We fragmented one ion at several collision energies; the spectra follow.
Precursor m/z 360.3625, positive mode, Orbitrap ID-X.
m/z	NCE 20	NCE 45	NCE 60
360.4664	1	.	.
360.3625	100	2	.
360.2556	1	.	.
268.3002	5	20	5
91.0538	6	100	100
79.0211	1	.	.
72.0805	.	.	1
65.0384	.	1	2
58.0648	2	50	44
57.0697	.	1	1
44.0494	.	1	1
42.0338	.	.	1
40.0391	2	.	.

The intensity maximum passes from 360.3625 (C25H46N+) at low energy to 91.0538 (C7H7+) at high energy.
1. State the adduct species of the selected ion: [M]+
2. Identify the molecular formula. C25H46N+
3. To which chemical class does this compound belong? Benzene and substituted derivatives / Phenylmethylamines
4. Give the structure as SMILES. C(CCCCCCCCCCCCCCC)[N+](C)(C)Cc1ccccc1
5. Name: Cetalkonium
